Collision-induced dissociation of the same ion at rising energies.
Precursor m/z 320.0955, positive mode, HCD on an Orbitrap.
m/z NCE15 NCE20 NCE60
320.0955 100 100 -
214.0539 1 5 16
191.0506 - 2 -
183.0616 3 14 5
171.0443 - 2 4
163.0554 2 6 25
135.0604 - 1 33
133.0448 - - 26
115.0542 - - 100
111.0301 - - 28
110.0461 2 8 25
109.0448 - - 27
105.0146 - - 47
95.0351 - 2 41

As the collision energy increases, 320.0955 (C14H12F2N5O2+) gives way to 115.0542 (C9H7+) as the dominant ion.
Adduct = [M+H]+
Fragments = 214.0539 C7H6F2N5O+; 183.0616 C10H9F2O+; 163.0554 C10H8FO+; 135.0604 C9H8F+; 133.0448 C9H6F+; 115.0542 C9H7+; 110.0461 C3H4N5+; 109.0448 C7H6F+
Formula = C14H11F2N5O2
Smiles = FC(F)C1Oc2ccccc2CC1c1nc(-c2ncn[nH]2)no1
